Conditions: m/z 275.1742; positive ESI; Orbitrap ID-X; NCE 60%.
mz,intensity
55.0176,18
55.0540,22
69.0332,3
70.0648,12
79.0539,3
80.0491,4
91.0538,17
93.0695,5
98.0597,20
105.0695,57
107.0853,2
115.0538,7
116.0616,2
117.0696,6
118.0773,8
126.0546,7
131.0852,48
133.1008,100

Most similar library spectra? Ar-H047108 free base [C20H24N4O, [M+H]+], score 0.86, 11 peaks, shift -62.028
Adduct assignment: [M+H]+
Candidate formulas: C9H19FN8O (+1.2 ppm), C11H23ClN6 (-1.3 ppm), C16H22N2O2 (-4.4 ppm), C14H21F3N2 (+4.5 ppm); 5 CHNOPSFCl formulas within 5 ppm
Which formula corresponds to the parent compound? C16H22N2O2
Major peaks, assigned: 133.1008 C10H13+; 131.0852 C10H11+; 105.0695 C8H9+; 98.0597 C5H8NO+; 55.0540 C4H7+
Which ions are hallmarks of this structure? 91.0538 = benzyl/tropylium
2D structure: C1CC(C(=O)NCCc2c(C)cccc2C)CC(=O)N1
